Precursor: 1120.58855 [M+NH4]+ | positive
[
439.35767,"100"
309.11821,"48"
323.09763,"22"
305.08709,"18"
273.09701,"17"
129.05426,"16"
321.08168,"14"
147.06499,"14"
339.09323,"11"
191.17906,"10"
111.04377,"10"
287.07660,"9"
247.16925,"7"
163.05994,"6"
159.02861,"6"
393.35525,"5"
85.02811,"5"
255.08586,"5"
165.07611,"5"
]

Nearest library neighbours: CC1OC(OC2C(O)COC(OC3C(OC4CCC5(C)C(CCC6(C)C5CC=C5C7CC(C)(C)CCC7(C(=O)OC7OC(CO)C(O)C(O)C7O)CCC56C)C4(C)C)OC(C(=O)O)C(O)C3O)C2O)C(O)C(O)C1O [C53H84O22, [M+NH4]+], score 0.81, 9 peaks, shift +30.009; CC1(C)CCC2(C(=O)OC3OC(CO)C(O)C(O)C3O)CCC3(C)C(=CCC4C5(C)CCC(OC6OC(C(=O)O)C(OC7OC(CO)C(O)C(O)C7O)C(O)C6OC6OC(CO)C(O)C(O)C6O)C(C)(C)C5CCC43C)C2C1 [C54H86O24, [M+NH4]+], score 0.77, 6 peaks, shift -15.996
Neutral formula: C54H86O23
Main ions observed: 163.05994 C6H11O5+, 159.02861 C6H7O5+, 147.06499 C6H11O4+, 129.05426 C6H9O3+, 111.04377 C6H7O2+
What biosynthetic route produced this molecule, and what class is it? Terpenoids / Triterpenoids / Oleanane triterpenoids
functional_groups: carboxylic acid, ester, alcohol, glycoside
Write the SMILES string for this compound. CC1OC(OC2C(C(=O)O)OC(OC3CCC4(C)C(CCC5(C)C4CC=C4C6CC(C)(C)CCC6(C(=O)OC6OC(CO)C(O)C(O)C6O)CCC45C)C3(C)C)C(OC3OC(CO)C(O)C(O)C3O)C2O)C(O)C(O)C1O
What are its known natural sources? Schefflera arboricola
Which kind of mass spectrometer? Orbitrap ID-X
Which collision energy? NCE 15
